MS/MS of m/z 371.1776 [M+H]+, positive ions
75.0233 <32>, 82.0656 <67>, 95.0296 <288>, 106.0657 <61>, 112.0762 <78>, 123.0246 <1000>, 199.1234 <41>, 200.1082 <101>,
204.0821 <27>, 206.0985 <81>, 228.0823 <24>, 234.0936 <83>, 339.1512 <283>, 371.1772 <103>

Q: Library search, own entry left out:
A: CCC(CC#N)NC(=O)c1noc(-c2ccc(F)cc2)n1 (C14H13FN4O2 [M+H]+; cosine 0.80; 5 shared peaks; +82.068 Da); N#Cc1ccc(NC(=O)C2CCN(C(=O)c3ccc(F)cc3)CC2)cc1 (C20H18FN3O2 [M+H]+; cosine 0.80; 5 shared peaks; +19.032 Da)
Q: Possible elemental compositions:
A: C21H23FN2O3 (+2.8 ppm), C16H23F5N2O2 (+6.4 ppm), C21H26ClF3 (+7.6 ppm); 72 CHNOPSFCl formulas within 10 ppm
Q: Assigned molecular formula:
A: C21H23FN2O3
Q: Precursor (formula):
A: C21H24FN2O3+
Q: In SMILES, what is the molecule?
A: COCc1cccc(NC(=O)C2CCN(C(=O)c3ccc(F)cc3)CC2)c1
Q: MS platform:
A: Bruker timsTOF Pro 2
Q: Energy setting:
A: stepped 20/40/60 eV
Q: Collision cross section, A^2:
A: 180.9
